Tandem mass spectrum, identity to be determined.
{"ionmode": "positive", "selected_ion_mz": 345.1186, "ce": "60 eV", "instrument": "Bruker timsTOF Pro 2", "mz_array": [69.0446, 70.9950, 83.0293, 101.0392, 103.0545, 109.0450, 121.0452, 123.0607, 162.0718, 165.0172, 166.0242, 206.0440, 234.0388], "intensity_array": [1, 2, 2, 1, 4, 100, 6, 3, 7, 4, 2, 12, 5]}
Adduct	[M+H]+
Neutral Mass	344.1107
Precursor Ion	C17H18FN4OS+
Fragments	234.0388 C12H9FNOS+, 206.0440 C11H9FNS+, 109.0450 C7H6F+
Diagnostic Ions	109.0450 = fluorobenzyl
Formula	C17H17FN4OS
Rdbe	11
Groups	amide; benzene ring; imidazole; thiazole; aryl fluoride
Smiles	Cc1nc(Cc2ccc(F)cc2)sc1C(=O)NCCn1ccnc1
